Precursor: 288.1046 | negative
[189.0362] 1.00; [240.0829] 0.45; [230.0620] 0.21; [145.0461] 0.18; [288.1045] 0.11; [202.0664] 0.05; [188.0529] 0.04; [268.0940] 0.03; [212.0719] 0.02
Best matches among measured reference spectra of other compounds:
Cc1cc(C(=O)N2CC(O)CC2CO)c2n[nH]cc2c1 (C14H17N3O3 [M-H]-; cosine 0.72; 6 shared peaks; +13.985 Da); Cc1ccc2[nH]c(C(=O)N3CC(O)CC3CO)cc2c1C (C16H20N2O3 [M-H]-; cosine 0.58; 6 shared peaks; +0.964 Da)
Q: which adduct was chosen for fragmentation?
[M-H]-
Possible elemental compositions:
C8H18ClF2N5O2 (+0.6 ppm), C16H16FNO3 (+1.6 ppm), C9H21F2N3OS2 (+8.5 ppm); 30 CHNOPSFCl formulas within 10 ppm
Identify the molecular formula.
C16H16FNO3
Label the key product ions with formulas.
240.0829 C15H11FNO-; 230.0620 C13H9FNO2-; 202.0664 C15H8N-; 188.0529 C11H7FNO-; 145.0461 C10H6F-
Does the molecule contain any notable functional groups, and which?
amide; alcohol; benzene ring; pyrrolidine; aryl fluoride
SMILES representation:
O=C(c1ccc(F)c2ccccc12)N1CC(O)CC1CO
Instrument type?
Bruker timsTOF Pro 2
Collision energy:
20 eV
Collision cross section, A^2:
166.4
